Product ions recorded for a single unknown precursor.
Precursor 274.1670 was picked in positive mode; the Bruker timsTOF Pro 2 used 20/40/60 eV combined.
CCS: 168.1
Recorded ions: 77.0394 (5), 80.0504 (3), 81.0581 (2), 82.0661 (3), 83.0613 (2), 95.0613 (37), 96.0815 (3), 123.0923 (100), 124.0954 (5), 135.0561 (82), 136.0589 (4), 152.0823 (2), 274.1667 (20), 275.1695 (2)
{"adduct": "[M+H]+", "formula": "C14H19N5O", "groups": "amide; pyrazole", "smiles": "CC(Cc1cnn(C)c1)NC(=O)c1cc2n(n1)CCC2", "name": "N-[1-(1-methyl-1H-pyrazol-4-yl)propan-2-yl]-4H,5H,6H-pyrrolo[1,2-b]pyrazole-2-carboxamide"}
